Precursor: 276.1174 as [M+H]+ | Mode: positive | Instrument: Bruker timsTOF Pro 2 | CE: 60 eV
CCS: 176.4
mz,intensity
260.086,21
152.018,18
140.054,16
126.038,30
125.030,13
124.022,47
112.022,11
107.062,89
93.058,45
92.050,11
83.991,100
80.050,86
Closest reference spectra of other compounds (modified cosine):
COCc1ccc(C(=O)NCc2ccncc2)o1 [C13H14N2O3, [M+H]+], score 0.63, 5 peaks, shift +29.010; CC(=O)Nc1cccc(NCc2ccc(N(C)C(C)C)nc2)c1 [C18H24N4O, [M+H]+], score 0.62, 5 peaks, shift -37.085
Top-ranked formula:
C14H17N3OS
Which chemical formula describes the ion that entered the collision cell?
C14H18N3OS+
Major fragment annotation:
107.062 C6H7N2+, 83.991 C3H2NS+, 80.050 C5H6N+
Suggested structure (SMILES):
CC(C)(C)c1ncc(C(=O)NCc2ccncc2)s1
